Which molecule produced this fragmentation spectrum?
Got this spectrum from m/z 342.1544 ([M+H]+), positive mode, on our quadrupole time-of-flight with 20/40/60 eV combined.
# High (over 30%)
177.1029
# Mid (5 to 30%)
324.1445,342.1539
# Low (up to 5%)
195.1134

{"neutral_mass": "341.1463", "formula": "C15H18F3N5O", "smiles": "O=C(Nc1ccn(CC(F)(F)F)n1)c1cc(C2CCCCC2)n[nH]1", "name": "3-cyclohexyl-N-[1-(2,2,2-trifluoroethyl)-1H-pyrazol-3-yl]-1H-pyrazole-5-carboxamide"}
